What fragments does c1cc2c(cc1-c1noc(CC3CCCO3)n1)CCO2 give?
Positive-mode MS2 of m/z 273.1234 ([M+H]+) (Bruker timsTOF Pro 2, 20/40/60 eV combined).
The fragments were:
intense (over 30%):
71.049 / 161.071
moderate (5 to 30%):
91.055 / 111.044 / 119.051 / 163.087
faint (up to 5%):
113.060 / 159.055 / 273.122
Ion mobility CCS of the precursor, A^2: 166.9
